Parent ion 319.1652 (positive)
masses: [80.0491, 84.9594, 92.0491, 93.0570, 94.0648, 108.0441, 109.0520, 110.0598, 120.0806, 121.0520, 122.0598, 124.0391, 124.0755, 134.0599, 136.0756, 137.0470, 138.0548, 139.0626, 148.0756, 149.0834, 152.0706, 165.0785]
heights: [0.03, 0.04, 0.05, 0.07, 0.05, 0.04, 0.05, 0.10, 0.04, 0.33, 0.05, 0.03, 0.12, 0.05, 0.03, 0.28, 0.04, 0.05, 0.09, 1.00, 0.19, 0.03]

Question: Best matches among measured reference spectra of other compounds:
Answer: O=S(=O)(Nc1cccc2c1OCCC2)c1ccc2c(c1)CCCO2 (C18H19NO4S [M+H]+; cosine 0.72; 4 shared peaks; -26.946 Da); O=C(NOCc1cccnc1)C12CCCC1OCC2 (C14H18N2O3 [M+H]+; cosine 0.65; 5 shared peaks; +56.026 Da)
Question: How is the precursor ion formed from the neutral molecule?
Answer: [M+H]+
Question: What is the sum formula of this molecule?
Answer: C17H22N2O4
Question: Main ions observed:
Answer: 149.0834 C9H11NO+, 137.0470 C7H7NO2+, 121.0520 C7H7NO+
Question: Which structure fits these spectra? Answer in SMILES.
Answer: COc1cc(N)ccc1OCCCOc1ccc(N)cc1OC
Question: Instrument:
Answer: Orbitrap ID-X
Question: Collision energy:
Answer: NCE 60%
